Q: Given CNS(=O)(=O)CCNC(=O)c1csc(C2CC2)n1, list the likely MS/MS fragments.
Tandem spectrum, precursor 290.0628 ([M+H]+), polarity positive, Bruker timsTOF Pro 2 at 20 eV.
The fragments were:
Ion m/z | intensity
151.032 | 0.06
152.017 | 0.30
195.058 | 0.07
259.021 | 1.00
290.063 | 0.03
